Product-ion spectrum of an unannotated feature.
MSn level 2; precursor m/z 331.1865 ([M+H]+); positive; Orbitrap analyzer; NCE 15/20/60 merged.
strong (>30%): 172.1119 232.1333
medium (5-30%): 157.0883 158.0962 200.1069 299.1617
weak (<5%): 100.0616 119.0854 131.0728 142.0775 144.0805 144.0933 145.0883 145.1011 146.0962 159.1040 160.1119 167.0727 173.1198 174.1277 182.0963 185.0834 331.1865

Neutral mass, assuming [M+H]+: 331.1865 - 1.0073 = 330.1792 Da.
5 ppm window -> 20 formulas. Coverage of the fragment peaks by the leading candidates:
C9H27N6O5P +3.5 ppm, 33%
C16H22N6O2 -3.6 ppm, 100%
C14H21F3N6 +3.8 ppm, 43%
The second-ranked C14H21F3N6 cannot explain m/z 232.1333, whereas C16H22N6O2 assigns it as C14H18NO2+.
Since C16H22N6O2 explains more fragment intensity than any rival, it was chosen (-3.6 ppm, RDBE 9).
Interpretation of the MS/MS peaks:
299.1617 C15H19N6O+, loss of methanol (CH4O)
232.1333 C14H18NO2+, loss of C2H5N5
200.1069 C13H14NO+, loss of C3H9N5O
172.1119 C12H14N+, loss of C4H9N5O2
158.0962 C11H12N+, loss of C5H11N5O2
157.0883 C11H11N+, loss of C5H12N5O2
146.0962 C10H12N+, loss of C6H11N5O2
Identified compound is methyl 7,9-dimethyl-5-((2-methyl-2H-tetrazol-5-yl)amino)-2,3,4,5-tetrahydro-1H-benzo[b]azepine-1-carboxylate; C16H22N6O2; Cc1cc(C)c2c(c1)C(Nc1nnn(C)n1)CCCN2C(=O)OC
